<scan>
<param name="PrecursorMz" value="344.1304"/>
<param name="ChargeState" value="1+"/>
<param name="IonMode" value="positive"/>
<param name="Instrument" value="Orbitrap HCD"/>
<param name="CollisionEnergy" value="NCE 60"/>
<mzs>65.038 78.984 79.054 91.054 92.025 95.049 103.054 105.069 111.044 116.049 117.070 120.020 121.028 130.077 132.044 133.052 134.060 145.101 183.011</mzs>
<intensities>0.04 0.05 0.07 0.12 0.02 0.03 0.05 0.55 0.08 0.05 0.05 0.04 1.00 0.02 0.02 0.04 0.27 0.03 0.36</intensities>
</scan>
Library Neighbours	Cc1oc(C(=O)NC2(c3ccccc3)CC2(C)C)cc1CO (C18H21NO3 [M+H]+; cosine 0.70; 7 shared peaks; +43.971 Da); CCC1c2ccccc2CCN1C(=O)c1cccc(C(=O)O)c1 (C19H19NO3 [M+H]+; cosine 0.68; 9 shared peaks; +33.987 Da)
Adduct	[M+H]+
Neutral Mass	343.1242
Formula	C19H21NO3S
Precursor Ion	C19H22NO3S+
Fragments	183.011 C8H7O3S+, 134.060 C8H8NO+, 91.054 C7H7+
Smiles	CC1(C)CN(C(=O)c2ccc(S(C)(=O)=O)cc2)C1c1ccccc1
